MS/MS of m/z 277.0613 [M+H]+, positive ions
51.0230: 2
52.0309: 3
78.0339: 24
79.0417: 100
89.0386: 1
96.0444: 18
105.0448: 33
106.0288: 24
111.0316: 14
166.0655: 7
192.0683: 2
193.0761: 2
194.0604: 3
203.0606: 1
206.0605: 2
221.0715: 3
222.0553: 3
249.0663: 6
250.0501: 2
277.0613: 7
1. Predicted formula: C16H8N2O3
2. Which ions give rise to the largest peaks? 249.0663 C15H9N2O2+; 221.0715 C14H9N2O+; 79.0417 C5H5N+; 78.0339 C5H4N+
3. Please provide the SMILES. O=C1c2ccccc2C(=O)c2oc(-c3cccnc3)nc21
4. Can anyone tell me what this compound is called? SJB3-019A
5. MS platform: Orbitrap ID-X
6. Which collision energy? 60% (normalized)
